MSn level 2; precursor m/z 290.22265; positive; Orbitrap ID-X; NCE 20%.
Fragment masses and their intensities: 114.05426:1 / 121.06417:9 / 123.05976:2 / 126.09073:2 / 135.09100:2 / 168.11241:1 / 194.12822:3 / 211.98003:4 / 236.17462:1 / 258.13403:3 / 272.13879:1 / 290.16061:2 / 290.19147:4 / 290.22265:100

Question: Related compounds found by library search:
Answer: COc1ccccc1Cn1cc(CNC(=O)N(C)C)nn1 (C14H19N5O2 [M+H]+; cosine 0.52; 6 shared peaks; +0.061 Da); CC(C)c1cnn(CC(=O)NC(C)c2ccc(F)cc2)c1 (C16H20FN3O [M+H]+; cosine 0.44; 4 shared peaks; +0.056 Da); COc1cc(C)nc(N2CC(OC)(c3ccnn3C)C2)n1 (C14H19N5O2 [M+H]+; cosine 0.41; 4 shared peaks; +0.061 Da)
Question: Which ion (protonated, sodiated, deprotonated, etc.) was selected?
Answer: [M+H]+
Question: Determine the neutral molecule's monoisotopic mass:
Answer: 289.2154
Question: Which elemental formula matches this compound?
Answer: C17H27N3O
Question: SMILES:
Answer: C1CCCC(CN(C)C(=O)Cn2cc(C3CCC3)cn2)C1
